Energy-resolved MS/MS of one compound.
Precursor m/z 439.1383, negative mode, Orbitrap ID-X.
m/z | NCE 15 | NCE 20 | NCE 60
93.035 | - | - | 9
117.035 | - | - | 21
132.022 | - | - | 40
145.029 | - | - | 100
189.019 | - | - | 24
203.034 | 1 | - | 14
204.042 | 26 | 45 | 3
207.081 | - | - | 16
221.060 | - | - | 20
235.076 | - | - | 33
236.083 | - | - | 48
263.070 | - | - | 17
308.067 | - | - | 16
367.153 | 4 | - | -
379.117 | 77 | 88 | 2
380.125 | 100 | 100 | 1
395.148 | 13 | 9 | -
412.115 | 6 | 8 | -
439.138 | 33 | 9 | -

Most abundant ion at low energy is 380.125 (C22H20O6-); at high energy it is 145.029 (C9H5O2-).
1. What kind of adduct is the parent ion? [M-H]-
2. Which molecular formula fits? C24H24O8
3. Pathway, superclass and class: Shikimates and Phenylpropanoids / Lignans
4. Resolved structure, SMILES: COC(=O)C1(Cc2ccc(O)c(CC3OC3(C)C)c2)OC(=O)C(O)=C1c1ccc(O)cc1
5. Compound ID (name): Butyrolactone III
